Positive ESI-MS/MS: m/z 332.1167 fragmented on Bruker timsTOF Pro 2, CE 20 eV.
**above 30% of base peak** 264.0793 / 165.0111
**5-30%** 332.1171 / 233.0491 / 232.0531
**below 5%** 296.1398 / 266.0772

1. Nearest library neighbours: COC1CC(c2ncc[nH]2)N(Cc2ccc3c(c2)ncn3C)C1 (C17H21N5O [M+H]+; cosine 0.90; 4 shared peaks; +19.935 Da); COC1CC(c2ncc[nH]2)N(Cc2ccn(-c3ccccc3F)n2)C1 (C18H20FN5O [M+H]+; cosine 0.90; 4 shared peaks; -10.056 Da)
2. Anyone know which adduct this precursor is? [M+H]+
3. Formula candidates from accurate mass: C17H18ClN3O2 (+2.0 ppm), C23H13N3 (-4.6 ppm), C9H23Cl2N7S (-5.6 ppm), C18H21NOS2 (+9.0 ppm), C10H17N7O4S (+9.5 ppm); 58 CHNOPSFCl formulas within 10 ppm
4. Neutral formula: C17H18ClN3O2
5. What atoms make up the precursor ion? C17H19ClN3O2+
6. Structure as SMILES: c12ccccc1c(CN1CC(OC)CC1c1ncc[nH]1)c(Cl)o2
